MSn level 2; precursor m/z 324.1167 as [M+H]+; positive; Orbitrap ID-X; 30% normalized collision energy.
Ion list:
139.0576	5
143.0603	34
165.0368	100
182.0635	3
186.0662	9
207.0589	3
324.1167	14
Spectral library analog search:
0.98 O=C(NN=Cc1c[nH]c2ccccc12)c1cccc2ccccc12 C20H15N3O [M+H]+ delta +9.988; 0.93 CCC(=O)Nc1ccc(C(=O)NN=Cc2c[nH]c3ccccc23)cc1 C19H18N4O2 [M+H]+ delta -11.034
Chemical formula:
C18H17N3OS
Formula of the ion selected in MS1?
C18H18N3OS+
Which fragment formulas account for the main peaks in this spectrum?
186.0662 C10H8N3O+; 165.0368 C9H9OS+; 143.0603 C9H7N2+
Going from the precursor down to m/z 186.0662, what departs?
C8H10S
Functional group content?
amide, benzene ring, indole, thiophene
What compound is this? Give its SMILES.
O=C(NN=Cc1c[nH]c2ccccc12)c1csc2c1CCCC2
